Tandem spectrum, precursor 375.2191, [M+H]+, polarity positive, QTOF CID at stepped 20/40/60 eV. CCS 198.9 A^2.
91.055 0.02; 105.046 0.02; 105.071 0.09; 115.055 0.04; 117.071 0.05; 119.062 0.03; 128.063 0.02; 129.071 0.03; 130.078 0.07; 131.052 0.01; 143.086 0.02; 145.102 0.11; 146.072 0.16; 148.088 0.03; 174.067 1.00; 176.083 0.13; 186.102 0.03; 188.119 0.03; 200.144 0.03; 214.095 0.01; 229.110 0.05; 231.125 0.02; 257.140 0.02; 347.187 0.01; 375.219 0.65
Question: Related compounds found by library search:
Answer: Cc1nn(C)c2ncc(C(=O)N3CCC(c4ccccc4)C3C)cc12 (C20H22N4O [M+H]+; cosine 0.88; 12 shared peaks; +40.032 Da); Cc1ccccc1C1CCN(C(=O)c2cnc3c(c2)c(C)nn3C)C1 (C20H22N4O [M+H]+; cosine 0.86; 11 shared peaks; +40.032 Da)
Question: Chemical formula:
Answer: C23H26N4O
Question: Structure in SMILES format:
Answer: c1nc2c(cc1C(=O)N(C1CC1)C1CC(c3ccccc3C)C1)c(C)nn2C
